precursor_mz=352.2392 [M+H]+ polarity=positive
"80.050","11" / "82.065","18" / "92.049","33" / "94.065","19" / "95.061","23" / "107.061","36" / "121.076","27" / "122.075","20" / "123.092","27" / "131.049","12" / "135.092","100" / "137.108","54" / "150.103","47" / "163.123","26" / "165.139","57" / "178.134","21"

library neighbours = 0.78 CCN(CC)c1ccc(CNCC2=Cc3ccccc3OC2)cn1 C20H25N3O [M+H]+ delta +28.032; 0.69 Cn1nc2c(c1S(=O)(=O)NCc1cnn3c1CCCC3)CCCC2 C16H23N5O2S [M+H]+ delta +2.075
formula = C22H29N3O
smiles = CCN(CC)c1ccc(CNC2CC3(CCC3)Oc3ccccc32)cn1
instrument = Bruker timsTOF Pro 2
collision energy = 60 eV
ccs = 185.4
